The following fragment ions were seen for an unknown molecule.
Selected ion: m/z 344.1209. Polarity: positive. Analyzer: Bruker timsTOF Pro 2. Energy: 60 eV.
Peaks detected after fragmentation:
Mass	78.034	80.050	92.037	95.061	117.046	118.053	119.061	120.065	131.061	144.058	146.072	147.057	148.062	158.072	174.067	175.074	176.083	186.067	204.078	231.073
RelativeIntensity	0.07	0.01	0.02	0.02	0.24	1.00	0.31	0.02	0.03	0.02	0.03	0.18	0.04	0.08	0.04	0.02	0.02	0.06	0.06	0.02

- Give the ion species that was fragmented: [M+H]+
- Formula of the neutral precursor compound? C18H15F2N3O2
- What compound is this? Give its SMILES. O=C(c1ccc2nccn2c1)N1CC(O)CC1c1ccc(F)c(F)c1
